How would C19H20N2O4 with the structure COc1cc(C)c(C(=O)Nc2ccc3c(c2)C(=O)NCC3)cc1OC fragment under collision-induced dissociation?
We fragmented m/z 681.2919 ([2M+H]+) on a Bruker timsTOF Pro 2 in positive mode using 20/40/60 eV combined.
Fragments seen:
|M/Z|Height|Ion|
|:-:|:-:|:-:|
|153.092|0.03|C9H13O2+|
|179.071|0.30|C10H11O3+|
|189.067|0.17|C10H9N2O2+|
|341.151|1.00|C19H21N2O4+|
